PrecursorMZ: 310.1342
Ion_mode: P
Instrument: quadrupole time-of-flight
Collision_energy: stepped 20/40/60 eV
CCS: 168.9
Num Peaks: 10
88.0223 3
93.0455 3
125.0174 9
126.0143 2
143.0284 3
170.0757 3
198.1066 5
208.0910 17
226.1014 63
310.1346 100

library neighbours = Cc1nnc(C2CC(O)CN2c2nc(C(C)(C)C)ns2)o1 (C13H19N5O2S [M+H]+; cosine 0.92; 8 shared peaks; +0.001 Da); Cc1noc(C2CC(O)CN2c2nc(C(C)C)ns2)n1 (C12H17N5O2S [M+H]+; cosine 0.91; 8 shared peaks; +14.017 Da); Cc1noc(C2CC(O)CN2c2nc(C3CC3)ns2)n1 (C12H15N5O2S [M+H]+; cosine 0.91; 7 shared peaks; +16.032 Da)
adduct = [M+H]+
neutral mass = 309.1259
candidate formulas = C12H24ClN3O2S (-2.8 ppm), C13H19N5O2S (+3.2 ppm), C10H17F2N5O4 (+6.7 ppm), C16H21FNO2P (-8.0 ppm); 34 CHNOPSFCl formulas within 10 ppm
formula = C13H19N5O2S
smiles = Cc1noc(C2CC(O)CN2c2nc(C(C)(C)C)ns2)n1
